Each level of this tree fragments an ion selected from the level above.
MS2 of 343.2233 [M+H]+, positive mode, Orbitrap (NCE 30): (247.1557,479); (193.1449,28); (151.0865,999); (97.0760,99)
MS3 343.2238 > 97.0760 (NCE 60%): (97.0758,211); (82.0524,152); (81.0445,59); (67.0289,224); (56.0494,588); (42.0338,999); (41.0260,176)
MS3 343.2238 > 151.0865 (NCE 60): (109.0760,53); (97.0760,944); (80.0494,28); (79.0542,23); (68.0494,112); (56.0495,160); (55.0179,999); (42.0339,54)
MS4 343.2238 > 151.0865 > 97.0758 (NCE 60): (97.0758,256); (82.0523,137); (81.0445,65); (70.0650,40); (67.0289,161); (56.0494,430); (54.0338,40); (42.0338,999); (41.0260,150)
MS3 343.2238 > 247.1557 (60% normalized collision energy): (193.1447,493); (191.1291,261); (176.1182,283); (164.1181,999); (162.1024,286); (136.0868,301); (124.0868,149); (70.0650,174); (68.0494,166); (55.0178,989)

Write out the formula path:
C18H27N6O+ -(C13H18N4O)-> C5H9N2+
C18H27N6O+ -(C10H16N4)-> C8H11N2O+ -(C3H2O)-> C5H9N2+
C18H27N6O+ -(C5H8N2)-> C13H19N4O+
Elemental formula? C18H26N6O. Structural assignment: Cc1cc(C)n(CCC(=O)N2CCCC(c3n[nH]c(C4CC4)n3)C2)n1. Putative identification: 1-[3-(5-CYCLOPROPYL-4H-1,2,4-TRIAZOL-3-YL)PIPERIDIN-1-YL]-3-(3,5-DIMETHYL-1H-PYRAZOL-1-YL)PROPAN-1-ONE.
